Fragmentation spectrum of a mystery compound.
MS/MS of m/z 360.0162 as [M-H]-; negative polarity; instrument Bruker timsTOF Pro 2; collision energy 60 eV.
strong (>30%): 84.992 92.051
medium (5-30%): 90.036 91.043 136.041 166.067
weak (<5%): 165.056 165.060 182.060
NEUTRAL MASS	361.0232
PRECURSOR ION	C14H9F3NO5S-
FRAGMENTS	91.043 C6H5N-, 84.992 CF3O-
FORMULA	C14H10F3NO5S
RDBE	9
GROUPS	carboxylic acid; aniline nitrogen; sulfonamide; benzene ring; trifluoromethyl
SMILES	O=C(O)c1cccc(NS(=O)(=O)c2ccccc2OC(F)(F)F)c1
NAME	3-[2-(trifluoromethoxy)benzenesulfonamido]benzoic acid
